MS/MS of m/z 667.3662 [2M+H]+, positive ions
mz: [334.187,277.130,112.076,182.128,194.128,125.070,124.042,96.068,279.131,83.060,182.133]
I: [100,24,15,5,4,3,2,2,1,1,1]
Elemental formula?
C16H23N5O3
Write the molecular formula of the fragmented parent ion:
C32H47N10O6+
Connectivity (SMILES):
Cc1noc(C)c1C(=O)NCC1OCCN(C)C1c1cncn1C
Which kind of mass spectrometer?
Bruker timsTOF Pro 2
Collision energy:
stepped 20/40/60 eV
CCS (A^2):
242.1
